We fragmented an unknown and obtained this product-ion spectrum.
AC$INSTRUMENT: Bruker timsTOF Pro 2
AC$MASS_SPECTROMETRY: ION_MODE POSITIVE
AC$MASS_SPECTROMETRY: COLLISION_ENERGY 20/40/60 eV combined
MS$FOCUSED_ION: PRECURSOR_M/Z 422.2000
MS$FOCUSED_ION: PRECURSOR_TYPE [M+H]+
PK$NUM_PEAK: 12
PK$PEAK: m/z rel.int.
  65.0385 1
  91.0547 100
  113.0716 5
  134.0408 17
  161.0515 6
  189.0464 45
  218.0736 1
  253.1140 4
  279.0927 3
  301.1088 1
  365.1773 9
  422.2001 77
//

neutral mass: 421.1914
precursor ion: C23H25FN5O2+
fragments: 189.0464 C10H6FN2O+, 161.0515 C9H6FN2+, 91.0547 C7H7+
formula: C23H24FN5O2
rdbe: 14
groups: amide; urea; benzene ring; piperazine; imidazole; aryl fluoride
smiles: O=C(N(C)Cc1ccccc1)N1CCN(C(=O)c2cncn2-c2ccc(F)cc2)CC1
